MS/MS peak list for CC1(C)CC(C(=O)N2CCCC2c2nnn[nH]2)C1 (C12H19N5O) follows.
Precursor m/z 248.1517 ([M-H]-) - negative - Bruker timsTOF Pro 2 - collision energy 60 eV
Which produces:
80.050|1000 82.067|428 83.050|69 96.047|313 107.051|120 109.064|259 110.072|144 118.065|26 125.095|115 126.091|736 132.045|58 134.062|79 138.077|86
